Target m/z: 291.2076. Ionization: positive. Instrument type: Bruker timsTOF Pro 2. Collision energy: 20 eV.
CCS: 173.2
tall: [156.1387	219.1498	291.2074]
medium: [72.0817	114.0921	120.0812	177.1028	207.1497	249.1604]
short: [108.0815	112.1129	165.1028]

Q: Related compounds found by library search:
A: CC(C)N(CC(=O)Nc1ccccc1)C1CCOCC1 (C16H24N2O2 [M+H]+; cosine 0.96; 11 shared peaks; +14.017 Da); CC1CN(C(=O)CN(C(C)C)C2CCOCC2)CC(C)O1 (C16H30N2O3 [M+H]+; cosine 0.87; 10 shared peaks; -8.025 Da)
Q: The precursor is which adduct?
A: [M+H]+
Q: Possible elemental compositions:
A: C14H27FN2O3 (-0.9 ppm), C15H31O3P (-2.6 ppm), C17H26N2O2 (+3.1 ppm), C10H23FN8O (+8.4 ppm); 9 CHNOPSFCl formulas within 10 ppm
Q: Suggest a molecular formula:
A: C17H26N2O2
Q: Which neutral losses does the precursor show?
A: C3H6 (propene) to 249.1604
Q: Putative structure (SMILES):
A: Cc1ccc(NC(=O)CN(C(C)C)C2CCOCC2)cc1
